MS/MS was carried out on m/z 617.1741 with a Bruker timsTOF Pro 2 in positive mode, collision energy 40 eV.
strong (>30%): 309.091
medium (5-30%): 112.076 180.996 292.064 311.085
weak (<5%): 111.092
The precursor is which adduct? [2M+H]+
Proposed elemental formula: C14H16N2O4S
Annotated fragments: 309.091 C14H17N2O4S+; 180.996 C8H5O3S+; 112.076 C6H10NO+
Suggested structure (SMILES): CC1NC(=O)CCC1NS(=O)(=O)c1cccc2ccoc12
